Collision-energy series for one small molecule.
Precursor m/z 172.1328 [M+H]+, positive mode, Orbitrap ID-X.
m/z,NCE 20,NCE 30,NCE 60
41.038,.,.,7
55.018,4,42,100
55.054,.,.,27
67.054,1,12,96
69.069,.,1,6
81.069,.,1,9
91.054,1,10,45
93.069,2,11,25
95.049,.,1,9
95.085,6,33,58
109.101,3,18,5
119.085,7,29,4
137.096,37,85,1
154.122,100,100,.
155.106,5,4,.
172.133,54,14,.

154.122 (C9H16NO+) is most intense at low collision energy but is overtaken by 55.018 (C3H3O+) at high collision energy.
{"fragments": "154.122 C9H16NO+; 137.096 C9H13O+; 119.085 C9H11+; 109.101 C8H13+; 95.085 C7H11+; 93.069 C7H9+; 67.054 C5H7+; 55.054 C4H7+", "formula": "C9H17NO2", "class": "Carboxylic acids and derivatives / Amino acids, peptides, and analogues", "name": "gabapentin", "smiles": "NCC1(CC(=O)O)CCCCC1"}
